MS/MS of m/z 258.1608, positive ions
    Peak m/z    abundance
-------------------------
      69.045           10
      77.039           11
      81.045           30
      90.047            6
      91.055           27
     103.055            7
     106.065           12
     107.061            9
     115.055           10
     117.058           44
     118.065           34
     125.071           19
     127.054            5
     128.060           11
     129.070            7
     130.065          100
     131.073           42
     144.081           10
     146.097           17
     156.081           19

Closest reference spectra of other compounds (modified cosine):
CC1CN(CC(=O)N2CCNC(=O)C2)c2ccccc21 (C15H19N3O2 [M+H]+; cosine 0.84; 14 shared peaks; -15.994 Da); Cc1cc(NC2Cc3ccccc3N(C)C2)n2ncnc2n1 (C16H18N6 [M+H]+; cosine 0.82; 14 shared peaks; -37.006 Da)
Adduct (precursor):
[M+H]+
Possible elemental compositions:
C15H19N3O (+2.8 ppm), C13H24NO2P (-3.7 ppm), C9H21F2N3O3 (-6.1 ppm); 8 CHNOPSFCl formulas within 10 ppm
Best-fit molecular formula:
C15H19N3O
For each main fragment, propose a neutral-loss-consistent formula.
156.081 C11H10N+; 131.073 C9H9N+; 130.065 C9H8N+; 125.071 C6H9N2O+; 118.065 C8H8N+; 117.058 C8H7N+; 91.055 C7H7+; 81.045 C4H5N2+
Assigned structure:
c12ccccc1N(CC(O)Cn1cccn1)CC2C
Give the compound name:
1-(3-methyl-2,3-dihydro-1H-indol-1-yl)-3-(1H-pyrazol-1-yl)propan-2-ol
Instrument:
Bruker timsTOF Pro 2
Energy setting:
60 eV
Collision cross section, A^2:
156.4
